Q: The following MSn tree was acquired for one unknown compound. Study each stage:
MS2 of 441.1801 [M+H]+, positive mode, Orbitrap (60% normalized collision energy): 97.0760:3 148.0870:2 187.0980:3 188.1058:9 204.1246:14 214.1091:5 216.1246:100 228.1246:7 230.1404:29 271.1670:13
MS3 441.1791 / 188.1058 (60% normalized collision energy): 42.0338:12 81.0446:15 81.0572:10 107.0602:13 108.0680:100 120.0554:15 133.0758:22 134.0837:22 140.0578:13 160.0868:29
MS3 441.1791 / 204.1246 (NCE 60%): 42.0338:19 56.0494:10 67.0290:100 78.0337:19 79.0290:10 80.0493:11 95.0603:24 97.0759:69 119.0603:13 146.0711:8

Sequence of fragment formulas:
C22H26ClN6O2+, minus C12H14ClN2O2 gives C10H12N4+
C22H26ClN6O2+, minus C12H12ClNO2 gives C10H14N5+
formula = C22H25ClN6O2
smiles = Cc1cc(C)n(-c2cc(N3CCN(C(=O)COc4ccc(Cl)cc4)CC3)nc(C)n2)n1
